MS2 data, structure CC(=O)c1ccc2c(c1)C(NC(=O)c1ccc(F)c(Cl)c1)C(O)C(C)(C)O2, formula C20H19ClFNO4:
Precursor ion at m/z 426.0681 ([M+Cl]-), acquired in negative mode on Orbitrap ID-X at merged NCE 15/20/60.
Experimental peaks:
peak_mz;intensity
390.090;1.000
160.041;0.135
282.057;0.086
135.045;0.085
318.034;0.048
426.065;0.045
41.998;0.036
162.056;0.032
211.033;0.031
372.079;0.030
354.071;0.023
171.997;0.022
